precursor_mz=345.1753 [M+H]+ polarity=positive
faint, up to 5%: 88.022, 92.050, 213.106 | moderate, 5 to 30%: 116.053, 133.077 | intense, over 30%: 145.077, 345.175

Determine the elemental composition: C18H24N4OS. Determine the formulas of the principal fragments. 213.106 C10H17N2OS+; 145.077 C9H9N2+; 133.077 C8H9N2+; 116.053 C5H10NS+; 88.022 C3H6NS+. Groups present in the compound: amide, tertiary amine, thioether, pyridine, pyrrolidine, imidazole. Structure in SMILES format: Cc1ccc2ncc(CN3CCCC3C(=O)N3CCSCC3)n2c1. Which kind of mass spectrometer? Bruker timsTOF Pro 2. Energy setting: 20/40/60 eV combined. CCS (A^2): 183.1.
